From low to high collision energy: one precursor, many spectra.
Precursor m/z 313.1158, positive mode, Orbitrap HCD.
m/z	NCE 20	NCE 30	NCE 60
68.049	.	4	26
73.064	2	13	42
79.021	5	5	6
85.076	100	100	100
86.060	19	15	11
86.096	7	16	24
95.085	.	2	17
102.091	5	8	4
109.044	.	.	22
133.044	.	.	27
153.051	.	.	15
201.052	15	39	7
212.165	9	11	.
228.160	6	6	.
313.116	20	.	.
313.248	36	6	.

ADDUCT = [M+H]+
FRAGMENTS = 201.052 C10H8F3O+, 153.051 C9H7F2+, 86.096 C5H12N+, 86.060 C4H8NO+, 85.076 C4H9N2+, 68.049 C4H6N+
FORMULA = C15H15F3N2O2
SMILES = c1ccc2c(c1)OC(C(F)(F)F)C(C(=O)NCCCC#N)C2
